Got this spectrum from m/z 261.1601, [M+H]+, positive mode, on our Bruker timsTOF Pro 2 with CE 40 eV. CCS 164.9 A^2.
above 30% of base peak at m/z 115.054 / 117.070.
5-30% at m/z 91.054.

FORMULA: C15H20N2O2
SMILES: NC(=O)C1(O)CCCN(CC=Cc2ccccc2)C1
